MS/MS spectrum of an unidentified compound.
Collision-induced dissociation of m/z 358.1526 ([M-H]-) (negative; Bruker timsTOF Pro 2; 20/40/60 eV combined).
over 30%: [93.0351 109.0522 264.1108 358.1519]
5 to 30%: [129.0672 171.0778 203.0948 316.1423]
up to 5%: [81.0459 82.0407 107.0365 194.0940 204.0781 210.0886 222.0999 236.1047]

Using [M-H]-, the arithmetic 358.1526 + 1.0073 gives 359.1599 Da for M.
61 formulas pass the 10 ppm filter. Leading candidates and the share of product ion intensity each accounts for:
C17H21N5O4 +1.5 ppm, 100%
C14H22FN5O5 -1.7 ppm, 100%
C15H26N3O5P -3.1 ppm, 100%
Result: C17H21N5O4 (+1.5 ppm, RDBE 10). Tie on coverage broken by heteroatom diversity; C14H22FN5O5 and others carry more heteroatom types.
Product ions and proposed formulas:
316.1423 C15H18N5O3-, loss of ketene (C2H2O)
264.1108 C11H14N5O3-, loss of C6H6O
210.0886 C9H12N3O3-, loss of C8H8N2O
203.0948 C10H11N4O-, loss of C7H9NO3
194.0940 C9H12N3O2-, loss of C8H8N2O2
171.0778 C7H11N2O3-, loss of C10H9N3O
129.0672 C5H9N2O2-, loss of C12H11N3O2
109.0522 C4H5N4-, loss of C13H15NO4
93.0351 C6H5O-, loss of C11H15N5O3
Substructures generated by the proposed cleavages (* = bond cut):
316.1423 *N1CC(O)CC1C(=O)NCc1nc(COc2ccccc2)n[nH]1
264.1108 *Cc1n[nH]c(CNC(=O)C2CC(O)CN2C(C)=O)n1
203.0948 *NCc1nc(COc2ccccc2)n[nH]1
171.0778 *NC(=O)C1CC(O)CN1C(C)=O
Everything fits CC(=O)N1CC(O)CC1C(=O)NCc1nc(COc2ccccc2)n[nH]1, a C17H21N5O4 molecule.
